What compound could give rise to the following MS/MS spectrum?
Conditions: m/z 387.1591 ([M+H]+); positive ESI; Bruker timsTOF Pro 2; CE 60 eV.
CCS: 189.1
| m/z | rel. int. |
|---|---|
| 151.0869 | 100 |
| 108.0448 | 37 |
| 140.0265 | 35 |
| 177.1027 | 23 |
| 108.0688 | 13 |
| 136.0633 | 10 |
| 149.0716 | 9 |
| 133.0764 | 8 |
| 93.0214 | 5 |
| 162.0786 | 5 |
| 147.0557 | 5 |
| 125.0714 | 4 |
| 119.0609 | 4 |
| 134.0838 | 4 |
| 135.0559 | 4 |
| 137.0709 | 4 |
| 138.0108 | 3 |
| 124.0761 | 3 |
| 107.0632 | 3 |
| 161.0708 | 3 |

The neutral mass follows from [M+H]+ as 387.1591 - 1.0073 = 386.1518 Da.
Elemental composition C20H23ClN4O2 (+2.3 ppm, RDBE 11), picked from 111 formulas within 10 ppm.
Fragment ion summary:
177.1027 C10H13N2O+, loss of C10H11ClN2O
151.0869 C8H11N2O+, loss of C12H13ClN2O
149.0716 C8H9N2O+, loss of C12H15ClN2O
140.0265 C7H7ClN+, loss of C13H17N3O2
133.0764 C8H9N2+, loss of C12H15ClN2O2
108.0688 C6H8N2+, loss of C14H16ClN2O2
108.0448 C6H6NO+, loss of C14H18ClN3O
Which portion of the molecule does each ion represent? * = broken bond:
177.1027 *CCN(CC*)c1cc(OC)ccn1
140.0265 *CN(*)c1ccccc1Cl
108.0448 *c1cc(OC)ccn1
Everything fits c1(Cl)ccccc1N1CCC(N2CCN(c3cc(OC)ccn3)CC2)C1=O, a C20H23ClN4O2 molecule.
